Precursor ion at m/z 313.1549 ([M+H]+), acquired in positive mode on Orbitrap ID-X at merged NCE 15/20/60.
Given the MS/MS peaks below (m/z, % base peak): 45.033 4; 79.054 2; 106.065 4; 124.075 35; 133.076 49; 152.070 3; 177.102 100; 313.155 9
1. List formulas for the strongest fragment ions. 177.102 C10H13N2O+; 133.076 C8H9N2+; 124.075 C7H10NO+
2. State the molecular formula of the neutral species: C18H20N2O3
3. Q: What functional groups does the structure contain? amide; methoxy; benzene ring; pyridine
4. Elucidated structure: COc1ccc2c(c1)OCCN(C(=O)c1ncc(C)cc1C)C2
